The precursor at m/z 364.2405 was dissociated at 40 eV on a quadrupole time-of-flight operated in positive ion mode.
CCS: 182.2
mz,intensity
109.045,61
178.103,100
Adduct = [M+H]+
Formula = C20H30FN3O2
Fragments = 178.103 C11H13FN+; 109.045 C7H6F+
Diagnostic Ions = 109.045 = fluorobenzyl
Groups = amide, tertiary amine, benzene ring, pyrrolidine, aryl fluoride
Smiles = CN(C)C1(CNC(=O)C2CCCN2Cc2ccc(F)cc2)CCOCC1
